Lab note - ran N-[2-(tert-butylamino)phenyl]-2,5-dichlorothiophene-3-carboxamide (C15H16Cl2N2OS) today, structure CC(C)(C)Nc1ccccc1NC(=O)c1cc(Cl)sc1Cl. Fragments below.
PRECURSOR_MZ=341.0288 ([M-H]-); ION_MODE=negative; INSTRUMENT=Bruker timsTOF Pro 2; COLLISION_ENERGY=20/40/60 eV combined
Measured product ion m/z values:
114.9416 = 100
133.0400 = 13
189.1038 = 15
341.0281 = 16
CCS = 175.9
